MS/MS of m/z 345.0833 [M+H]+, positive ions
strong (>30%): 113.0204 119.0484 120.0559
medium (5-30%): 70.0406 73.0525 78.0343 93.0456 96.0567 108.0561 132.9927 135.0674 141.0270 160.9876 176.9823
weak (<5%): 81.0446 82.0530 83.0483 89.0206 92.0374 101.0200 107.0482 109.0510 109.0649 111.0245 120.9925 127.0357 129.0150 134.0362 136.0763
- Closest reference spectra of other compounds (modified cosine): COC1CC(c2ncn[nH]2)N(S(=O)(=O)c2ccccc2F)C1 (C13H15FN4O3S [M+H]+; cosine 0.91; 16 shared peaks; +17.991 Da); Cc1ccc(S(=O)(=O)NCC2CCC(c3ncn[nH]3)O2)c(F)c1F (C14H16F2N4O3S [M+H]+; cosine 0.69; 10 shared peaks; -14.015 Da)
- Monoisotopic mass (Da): 344.0755
- Possible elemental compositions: C15H18ClFN2O2S (-0.4 ppm), C13H14F2N4O3S (+1.6 ppm), C13H9FN8O3 (-6.2 ppm), C11H8N10O4 (+8.8 ppm), C12H22Cl2N2O3S (+9.3 ppm); 113 CHNOPSFCl formulas within 10 ppm
- Which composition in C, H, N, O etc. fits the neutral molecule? C13H14F2N4O3S
- Fragment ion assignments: 176.9823 C6H3F2O2S+; 160.9876 C6H3F2OS+; 120.0559 C6H6N3+; 113.0204 C6H3F2+; 108.0561 C5H6N3+; 81.0446 C4H5N2+; 78.0343 C5H4N+; 70.0406 C2H4N3+
- Structure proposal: O(C)C1CC(c2ncn[nH]2)N(S(=O)(=O)c2cccc(F)c2F)C1
- What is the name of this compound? 5-[(2S,4R)-1-(2,3-difluorobenzenesulfonyl)-4-methoxypyrrolidin-2-yl]-1H-1,2,4-triazole
- MS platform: Bruker timsTOF Pro 2
- Energy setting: 60 eV
- CCS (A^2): 169.4
